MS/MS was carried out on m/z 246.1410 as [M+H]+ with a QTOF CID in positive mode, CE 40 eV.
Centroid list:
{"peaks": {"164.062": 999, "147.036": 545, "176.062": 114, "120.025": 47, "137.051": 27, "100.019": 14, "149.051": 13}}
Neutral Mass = 245.1328
Fragments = 176.062 C9H7FN3+, 164.062 C8H7FN3+, 147.036 C8H4FN2+
Formula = C14H16FN3
Groups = aniline nitrogen, benzene ring, pyrimidine, aryl fluoride
Smiles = CCC(Nc1ncnc2ccc(F)cc12)C1CC1
